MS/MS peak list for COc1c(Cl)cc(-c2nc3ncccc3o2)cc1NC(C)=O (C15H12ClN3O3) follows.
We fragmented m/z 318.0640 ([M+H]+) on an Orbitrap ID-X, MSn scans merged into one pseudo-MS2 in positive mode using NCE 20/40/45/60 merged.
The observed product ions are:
peak_list = [(198.066, 14), (233.011, 26), (233.035, 15), (234.019, 12), (261.030, 85), (286.038, 12), (288.017, 68), (318.064, 100)]
